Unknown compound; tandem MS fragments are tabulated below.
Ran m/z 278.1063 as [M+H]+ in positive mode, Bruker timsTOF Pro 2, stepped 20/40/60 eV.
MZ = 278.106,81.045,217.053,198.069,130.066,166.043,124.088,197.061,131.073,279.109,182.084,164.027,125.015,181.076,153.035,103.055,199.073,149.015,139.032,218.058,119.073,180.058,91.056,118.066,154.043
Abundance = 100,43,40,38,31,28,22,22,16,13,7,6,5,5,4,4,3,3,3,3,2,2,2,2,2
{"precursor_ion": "C14H17ClN3O+", "fragments": "217.053 C12H10ClN2+, 198.069 C10H13ClNO+, 81.045 C4H5N2+", "diagnostic_ions": "125.015 = chlorobenzyl", "formula": "C14H16ClN3O", "rdbe": "8", "smiles": "Clc1ccc(C2CN(Cc3ccn[nH]3)CCO2)cc1"}
